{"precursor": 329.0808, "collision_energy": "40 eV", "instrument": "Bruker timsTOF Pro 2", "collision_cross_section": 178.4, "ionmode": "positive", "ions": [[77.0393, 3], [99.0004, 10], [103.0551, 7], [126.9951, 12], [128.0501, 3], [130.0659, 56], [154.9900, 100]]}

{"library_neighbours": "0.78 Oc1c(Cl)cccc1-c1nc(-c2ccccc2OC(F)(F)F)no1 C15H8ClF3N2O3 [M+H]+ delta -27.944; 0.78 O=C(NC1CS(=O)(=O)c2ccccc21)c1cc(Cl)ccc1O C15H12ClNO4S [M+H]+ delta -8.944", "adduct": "[M+H]+", "candidate_formulas": "C16H13ClN4O2 (+2.5 ppm), C10H15ClF2N4O4 (-4.5 ppm), C8H18Cl2N8S (-5.2 ppm), C8H14F2N6O4S (-9.2 ppm); 94 CHNOPSFCl formulas within 10 ppm", "formula": "C16H13ClN4O2", "fragments": "154.9900 C7H4ClO2+, 126.9951 C6H4ClO+, 99.0004 C5H4Cl+", "smiles": "O=C(NCc1cn(-c2ccccc2)nn1)c1ccc(O)c(Cl)c1"}
